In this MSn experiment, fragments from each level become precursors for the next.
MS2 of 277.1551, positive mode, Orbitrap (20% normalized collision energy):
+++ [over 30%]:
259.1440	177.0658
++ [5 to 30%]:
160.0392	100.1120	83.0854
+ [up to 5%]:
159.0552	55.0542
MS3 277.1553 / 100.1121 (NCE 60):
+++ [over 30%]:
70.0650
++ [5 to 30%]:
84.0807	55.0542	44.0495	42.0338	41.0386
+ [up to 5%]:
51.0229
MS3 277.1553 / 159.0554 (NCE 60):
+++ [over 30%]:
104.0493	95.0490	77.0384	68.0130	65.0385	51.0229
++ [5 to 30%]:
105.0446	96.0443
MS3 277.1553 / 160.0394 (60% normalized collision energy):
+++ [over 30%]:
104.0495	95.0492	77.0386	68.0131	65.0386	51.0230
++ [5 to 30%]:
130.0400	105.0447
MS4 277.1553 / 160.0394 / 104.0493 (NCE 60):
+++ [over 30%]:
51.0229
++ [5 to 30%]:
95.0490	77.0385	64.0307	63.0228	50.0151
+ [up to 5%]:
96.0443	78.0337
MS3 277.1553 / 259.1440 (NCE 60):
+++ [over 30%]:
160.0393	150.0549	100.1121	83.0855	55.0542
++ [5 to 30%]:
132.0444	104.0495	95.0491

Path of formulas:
C15H21N2O3+, minus C9H7NO3 gives C6H14N+
C15H21N2O3+, minus C6H14O2 gives C9H7N2O+
C15H21N2O3+, minus C6H15NO gives C9H6NO2+, minus C2O2 gives C7H6N+
C15H21N2O3+, minus H2O gives C15H19N2O2+
Question: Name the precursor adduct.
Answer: [M+H]+
Question: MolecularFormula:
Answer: C15H20N2O3
Question: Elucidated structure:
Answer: CC(C)(O)C(C)(C)NC(=O)Cc1noc2ccccc12
